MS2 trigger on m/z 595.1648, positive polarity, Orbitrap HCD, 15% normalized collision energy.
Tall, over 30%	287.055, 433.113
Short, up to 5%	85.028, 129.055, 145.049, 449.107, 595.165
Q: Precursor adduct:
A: [M+H]+
Q: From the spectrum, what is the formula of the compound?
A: C27H30O15
Q: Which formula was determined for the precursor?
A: C27H31O15+
Q: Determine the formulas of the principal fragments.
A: 433.113 C21H21O10+, 287.055 C15H11O6+, 145.049 C6H9O4+
Q: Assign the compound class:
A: Flavonoid glycosides
Q: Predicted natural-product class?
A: Shikimates and Phenylpropanoids; Flavonoids; Flavonols
Q: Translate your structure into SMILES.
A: c1(-c2ccc(O)cc2)oc2cc(OC3OC(C)C(O)C(O)C3O)cc(O)c2c(=O)c1OC1OC(CO)C(O)C(O)C1O
Q: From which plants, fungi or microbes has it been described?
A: Vicia faba, Arabidopsis thaliana and 9 more
